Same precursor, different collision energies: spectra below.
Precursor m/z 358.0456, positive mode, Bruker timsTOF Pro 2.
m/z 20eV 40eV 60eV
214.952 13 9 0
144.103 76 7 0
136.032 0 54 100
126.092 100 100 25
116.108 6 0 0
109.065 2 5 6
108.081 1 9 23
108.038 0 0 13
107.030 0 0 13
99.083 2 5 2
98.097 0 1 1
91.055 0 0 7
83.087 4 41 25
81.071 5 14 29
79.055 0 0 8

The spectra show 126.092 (C7H12NO+) as the strongest signal at low energy, with 136.032 (C8H5FO+) taking its place at high energy.
1. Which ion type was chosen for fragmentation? [M+H]+
2. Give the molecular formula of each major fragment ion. 214.952 C8H5BrFO+, 144.103 C7H14NO2+, 136.032 C8H5FO+, 126.092 C7H12NO+, 108.081 C7H10N+, 108.038 C7H5F+, 107.030 C7H4F+, 83.087 C6H11+
3. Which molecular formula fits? C15H17BrFNO3
4. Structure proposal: O=C(NC1COc2cc(F)c(Br)cc21)C1(O)CCCCC1
